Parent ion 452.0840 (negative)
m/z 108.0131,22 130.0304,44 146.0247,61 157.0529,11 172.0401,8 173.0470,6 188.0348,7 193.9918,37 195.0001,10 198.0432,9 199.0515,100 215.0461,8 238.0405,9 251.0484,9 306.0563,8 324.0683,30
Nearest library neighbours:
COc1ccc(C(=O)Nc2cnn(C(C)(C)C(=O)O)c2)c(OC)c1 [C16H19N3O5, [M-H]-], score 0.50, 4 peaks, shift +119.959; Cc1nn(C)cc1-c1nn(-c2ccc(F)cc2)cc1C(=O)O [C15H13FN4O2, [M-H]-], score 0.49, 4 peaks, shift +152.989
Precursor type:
[M-H]-
Suggest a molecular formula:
C20H21ClFN3O4S
Fragmentation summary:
199.0515 C11H7N2O2-, 193.9918 C8H4NO3S-, 130.0304 C8H4NO-
Propose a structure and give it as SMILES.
CCNS(=O)(=O)c1ccc(F)c(C(=O)N2CCN(Cc3cccc(Cl)c3)C(=O)C2)c1
Which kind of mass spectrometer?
Bruker timsTOF Pro 2
Energy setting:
60 eV
CCS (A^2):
197.6
